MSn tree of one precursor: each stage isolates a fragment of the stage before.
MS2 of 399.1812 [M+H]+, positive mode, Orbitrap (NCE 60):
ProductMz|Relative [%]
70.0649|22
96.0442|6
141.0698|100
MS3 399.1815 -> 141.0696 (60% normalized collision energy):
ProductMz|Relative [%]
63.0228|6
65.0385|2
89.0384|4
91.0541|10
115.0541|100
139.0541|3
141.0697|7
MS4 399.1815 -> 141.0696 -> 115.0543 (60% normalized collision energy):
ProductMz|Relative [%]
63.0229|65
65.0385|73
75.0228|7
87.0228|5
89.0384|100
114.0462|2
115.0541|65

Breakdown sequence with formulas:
C24H23N4O2+ -(C13H14N4O2)-> C11H9+ -(C2H2)-> C9H7+
Formula	C24H22N4O2
Smiles	O=C(NCc1cccc2ccccc12)N1CCC(Oc2cnc3ccccc3n2)C1
